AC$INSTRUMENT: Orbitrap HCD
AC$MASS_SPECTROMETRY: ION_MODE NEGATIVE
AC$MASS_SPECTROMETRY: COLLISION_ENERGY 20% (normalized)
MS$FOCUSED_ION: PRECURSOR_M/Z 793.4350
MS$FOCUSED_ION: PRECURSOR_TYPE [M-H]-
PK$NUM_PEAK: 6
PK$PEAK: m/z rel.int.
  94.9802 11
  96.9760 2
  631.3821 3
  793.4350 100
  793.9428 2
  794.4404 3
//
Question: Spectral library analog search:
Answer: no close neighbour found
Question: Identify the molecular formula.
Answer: C42H66O14
Question: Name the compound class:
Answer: Terpene glycosides
Question: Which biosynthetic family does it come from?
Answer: Terpenoids > Triterpenoids > Oleanane triterpenoids
Question: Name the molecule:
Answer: Wedelin
Question: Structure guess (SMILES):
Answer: CC1(C)CCC2(C(=O)OC3OC(CO)C(O)C(O)C3O)CCC3(C)C(=CCC4C5(C)CCC(OC6OC(C(=O)O)C(O)C(O)C6O)C(C)(C)C5CCC43C)C2C1
Question: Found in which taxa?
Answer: Panax japonicus, Chenopodium quinoa, Panax stipuleanatus and others
